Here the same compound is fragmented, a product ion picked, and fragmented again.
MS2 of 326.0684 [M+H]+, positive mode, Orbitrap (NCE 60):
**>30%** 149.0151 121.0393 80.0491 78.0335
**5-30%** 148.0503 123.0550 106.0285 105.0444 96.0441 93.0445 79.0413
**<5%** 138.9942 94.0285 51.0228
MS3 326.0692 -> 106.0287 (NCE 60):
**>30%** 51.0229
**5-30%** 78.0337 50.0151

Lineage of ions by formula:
C17H13ClN3O2+ -(C11H9ClN2O)-> C6H4NO+
1. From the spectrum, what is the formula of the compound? C17H12ClN3O2
2. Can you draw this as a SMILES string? O=C(NN=Cc1ccc(-c2ccc(Cl)cc2)o1)c1cccnc1
3. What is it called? N'-{(E)-[5-(4-chlorophenyl)furan-2-yl]methylidene}pyridine-3-carbohydrazide
